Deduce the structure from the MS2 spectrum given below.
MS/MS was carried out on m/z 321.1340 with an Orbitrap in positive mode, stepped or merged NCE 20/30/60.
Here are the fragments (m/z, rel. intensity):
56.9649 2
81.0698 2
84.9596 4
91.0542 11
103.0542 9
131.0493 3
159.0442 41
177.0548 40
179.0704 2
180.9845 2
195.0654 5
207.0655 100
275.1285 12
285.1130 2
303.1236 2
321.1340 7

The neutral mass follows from [M+H]+ as 321.1340 - 1.0073 = 320.1267 Da.
5 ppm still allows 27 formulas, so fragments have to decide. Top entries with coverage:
C18H16N4O2 -1.9 ppm, 29%
C8H22FN4O6P +2.0 ppm, 88%
C9H18FN8O2P -2.2 ppm, 28%
C17H20O6 +2.3 ppm, 96%
C15H22F2O3S +3.0 ppm, 60%
The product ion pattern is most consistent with C17H20O6 (mass error +2.3 ppm, RDBE 8).
Fragment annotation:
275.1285 C16H19O4+, loss of formic acid (or H2O + CO) (CH2O2)
207.0655 C11H11O4+, loss of C6H10O2
177.0548 C10H9O3+, loss of C7H12O3
159.0442 C10H7O2+, loss of C7H14O4
91.0542 C7H7+, loss of C10H14O6; benzyl/tropylium
Give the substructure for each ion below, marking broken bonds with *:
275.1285 *CCC(C)=CCc1c(O)c2c(c(C)c1OC)COC2=O
207.0655 *Cc1c(O)c2c(c(C)c1OC)COC2=O
Is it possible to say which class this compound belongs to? Organoheterocyclic compounds > Isocoumarans > Isobenzofuranones
Known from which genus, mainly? Penicillium
Hit: mycophenolic acid, C17H20O6, COc1c(C)c2c(c(O)c1CC=C(C)CCC(=O)O)C(=O)OC2
